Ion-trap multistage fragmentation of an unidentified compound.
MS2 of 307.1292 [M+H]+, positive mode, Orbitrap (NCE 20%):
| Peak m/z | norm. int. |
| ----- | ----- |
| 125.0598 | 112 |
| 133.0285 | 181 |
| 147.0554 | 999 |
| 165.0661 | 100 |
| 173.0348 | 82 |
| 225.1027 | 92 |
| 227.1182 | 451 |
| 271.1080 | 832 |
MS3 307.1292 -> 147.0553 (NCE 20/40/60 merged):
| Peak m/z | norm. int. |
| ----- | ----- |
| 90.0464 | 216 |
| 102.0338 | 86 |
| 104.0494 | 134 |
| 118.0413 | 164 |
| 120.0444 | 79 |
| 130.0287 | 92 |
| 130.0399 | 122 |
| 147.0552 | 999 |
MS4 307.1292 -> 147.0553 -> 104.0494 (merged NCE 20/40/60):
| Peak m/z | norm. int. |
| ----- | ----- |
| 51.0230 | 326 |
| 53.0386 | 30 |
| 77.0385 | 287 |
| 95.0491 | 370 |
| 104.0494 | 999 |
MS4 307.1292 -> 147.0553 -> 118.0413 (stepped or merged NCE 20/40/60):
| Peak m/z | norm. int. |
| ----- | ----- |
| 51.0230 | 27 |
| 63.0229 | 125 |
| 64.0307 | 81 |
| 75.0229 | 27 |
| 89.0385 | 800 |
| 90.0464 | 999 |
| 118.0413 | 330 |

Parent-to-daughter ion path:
C15H19N2O5+ -(C7H12O4)-> C8H7N2O+ -(CHNO)-> C7H6N+
C15H19N2O5+ -(C7H12O4)-> C8H7N2O+ -(HN2)-> C8H6O+
{"formula": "C15H18N2O5", "smiles": "O=C(O)CCCCCC(=O)NN=Cc1ccccc1C(=O)O", "name": "IDE1"}
